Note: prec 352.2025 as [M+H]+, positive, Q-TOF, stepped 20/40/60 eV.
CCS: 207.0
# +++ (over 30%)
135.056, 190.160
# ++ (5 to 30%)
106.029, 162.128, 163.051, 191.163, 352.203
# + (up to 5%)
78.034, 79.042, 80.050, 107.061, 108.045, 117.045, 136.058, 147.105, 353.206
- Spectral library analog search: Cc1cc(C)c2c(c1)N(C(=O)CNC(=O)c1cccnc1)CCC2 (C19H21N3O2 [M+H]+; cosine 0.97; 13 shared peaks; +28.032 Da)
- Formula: C21H25N3O2
- Double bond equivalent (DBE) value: 11
- Compound: N-[2-(6-tert-butyl-1,2,3,4-tetrahydroquinolin-1-yl)-2-oxoethyl]pyridine-3-carboxamide
- Annotation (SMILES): CC(C)(C)c1ccc2c(c1)CCCN2C(=O)CNC(=O)c1cccnc1
